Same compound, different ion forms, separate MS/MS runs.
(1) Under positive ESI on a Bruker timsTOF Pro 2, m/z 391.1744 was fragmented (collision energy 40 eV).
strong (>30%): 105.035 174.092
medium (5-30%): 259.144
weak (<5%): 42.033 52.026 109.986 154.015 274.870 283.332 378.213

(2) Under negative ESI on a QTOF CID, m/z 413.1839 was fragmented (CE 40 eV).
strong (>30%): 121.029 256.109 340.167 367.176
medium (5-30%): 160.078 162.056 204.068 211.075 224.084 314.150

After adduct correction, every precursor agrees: 368.1852 from 391.1744 as [M+Na]+, 368.1857 from 413.1839 as [M+HCOO]-.
Proposed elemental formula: C20H24N4O3
Identify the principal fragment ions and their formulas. from the [M+HCOO]- precursor, 367.176 C20H23N4O3-, 340.167 C19H22N3O3-, 314.150 C17H20N3O3-, 256.109 C14H14N3O2-, 204.068 C11H10NO3-
Q: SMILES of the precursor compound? CCn1cc(C2CN(C(=O)c3ccc(C(=O)NC4CC4)cc3)CCO2)cn1
